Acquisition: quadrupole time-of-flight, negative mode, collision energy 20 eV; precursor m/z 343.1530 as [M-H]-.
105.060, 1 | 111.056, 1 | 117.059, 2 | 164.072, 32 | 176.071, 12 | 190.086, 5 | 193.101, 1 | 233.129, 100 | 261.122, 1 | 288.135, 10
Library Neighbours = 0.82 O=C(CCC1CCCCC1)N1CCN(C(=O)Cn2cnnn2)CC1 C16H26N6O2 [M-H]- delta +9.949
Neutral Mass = 344.1597
Formula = C16H20N6O3
Precursor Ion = C16H19N6O3-
Name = methyl 4-{3-methyl-4-[2-(1H-1,2,3,4-tetrazol-1-yl)acetyl]piperazin-1-yl}benzoate
Smiles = c1(C(=O)OC)ccc(N2CCN(C(=O)Cn3cnnn3)C(C)C2)cc1
